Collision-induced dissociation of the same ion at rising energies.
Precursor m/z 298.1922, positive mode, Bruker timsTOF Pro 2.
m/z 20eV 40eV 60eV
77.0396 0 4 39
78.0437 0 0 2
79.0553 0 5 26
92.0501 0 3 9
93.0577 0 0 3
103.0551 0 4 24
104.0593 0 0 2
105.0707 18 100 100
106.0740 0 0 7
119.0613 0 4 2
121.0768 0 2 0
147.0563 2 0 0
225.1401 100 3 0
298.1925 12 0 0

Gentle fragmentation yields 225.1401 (C15H17N2+) as the main ion, while stronger fragmentation makes 105.0707 (C8H9+) the main ion.
1. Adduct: [M+H]+
2. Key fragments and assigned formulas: 225.1401 C15H17N2+, 105.0707 C8H9+, 103.0551 C8H7+, 79.0553 C6H7+, 77.0396 C6H5+
3. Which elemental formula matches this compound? C18H23N3O
4. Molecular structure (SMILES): CN(C)C(=O)CN(Cc1ccccn1)Cc1ccccc1C
